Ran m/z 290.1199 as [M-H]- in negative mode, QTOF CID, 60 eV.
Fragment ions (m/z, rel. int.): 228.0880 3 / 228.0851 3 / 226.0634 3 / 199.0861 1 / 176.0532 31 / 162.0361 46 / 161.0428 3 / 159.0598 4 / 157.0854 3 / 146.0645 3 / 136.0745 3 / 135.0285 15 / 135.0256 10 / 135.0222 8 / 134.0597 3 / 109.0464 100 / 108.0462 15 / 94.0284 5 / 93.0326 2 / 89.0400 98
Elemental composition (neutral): C16H18FNO3
What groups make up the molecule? carboxylic acid; amide; benzene ring; piperidine; aryl fluoride
Assigned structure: Cc1cc(F)ccc1C(=O)N1CCC2(CC1)CC2C(=O)O
